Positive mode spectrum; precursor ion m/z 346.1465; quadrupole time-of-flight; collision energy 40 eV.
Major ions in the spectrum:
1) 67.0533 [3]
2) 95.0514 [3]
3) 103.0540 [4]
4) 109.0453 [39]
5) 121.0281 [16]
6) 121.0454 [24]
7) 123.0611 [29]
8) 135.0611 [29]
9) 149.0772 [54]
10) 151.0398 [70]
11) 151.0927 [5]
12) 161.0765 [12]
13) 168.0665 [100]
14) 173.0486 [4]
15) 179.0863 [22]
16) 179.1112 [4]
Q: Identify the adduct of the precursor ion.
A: [M+H]+
Q: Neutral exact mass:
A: 345.1376
Q: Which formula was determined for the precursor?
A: C19H21FNO4+
Q: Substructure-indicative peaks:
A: 109.0453 = fluorobenzyl
Q: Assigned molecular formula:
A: C19H20FNO4
Q: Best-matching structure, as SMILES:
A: c1(C2(NC(=O)c3occ4c3CCOC4)CCOCC2)ccc(F)cc1
